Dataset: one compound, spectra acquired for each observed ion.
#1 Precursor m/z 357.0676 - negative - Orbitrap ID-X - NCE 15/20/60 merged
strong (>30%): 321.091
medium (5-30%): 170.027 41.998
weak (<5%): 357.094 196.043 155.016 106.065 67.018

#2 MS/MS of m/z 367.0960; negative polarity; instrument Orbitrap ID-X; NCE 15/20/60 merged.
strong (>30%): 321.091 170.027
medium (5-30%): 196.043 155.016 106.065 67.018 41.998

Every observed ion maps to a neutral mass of 322.0982 from 357.0676 as [M+Cl]-, 322.0978 from 367.0960 as [M+HCOO]-.
1. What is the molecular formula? C15H18N2O4S
2. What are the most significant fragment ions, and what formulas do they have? from the [M+Cl]- precursor, 321.091 C15H17N2O4S-; 41.998 CNO-
3. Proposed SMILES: Cc1ccc(S(=O)(=O)NCCCNC(=O)c2ccco2)cc1
